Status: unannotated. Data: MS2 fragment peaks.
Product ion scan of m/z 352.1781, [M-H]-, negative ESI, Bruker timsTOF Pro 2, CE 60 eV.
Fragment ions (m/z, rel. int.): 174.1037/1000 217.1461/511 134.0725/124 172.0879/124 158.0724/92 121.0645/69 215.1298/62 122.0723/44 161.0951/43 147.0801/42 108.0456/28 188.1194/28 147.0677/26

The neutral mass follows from [M-H]- as 352.1781 + 1.0073 = 353.1854 Da.
Accurate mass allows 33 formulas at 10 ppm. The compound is C19H23N5O2 (+0.6 ppm, 11 rings plus double bonds).
Interpreting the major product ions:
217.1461 C12H17N4-, loss of C7H5NO2
215.1298 C12H15N4-, loss of C7H7NO2
174.1037 C10H12N3-, loss of C9H10N2O2
172.0879 C10H10N3-, loss of C9H12N2O2
158.0724 C9H8N3-, loss of C10H14N2O2
134.0725 C7H8N3-, loss of C12H14N2O2
121.0645 C8H9O-, loss of C11H13N5O
Cleaved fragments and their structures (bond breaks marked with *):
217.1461 *N1CC(c2nc(C3CC3)n[nH]2)C(C2CC2)C1
215.1298 *N1CC(c2nc(C3CC3)n[nH]2)C(C2CC2)C1
174.1037 *C(c1nc(C2CC2)n[nH]1)C(*)C1CC1
172.0879 *C(c1nc(C2CC2)n[nH]1)C(*)C1CC1
This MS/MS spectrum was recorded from Cc1cncc(C(=O)N2CC(c3nc(C4CC4)n[nH]3)C(C3CC3)C2)c1O, which has the formula C19H23N5O2.
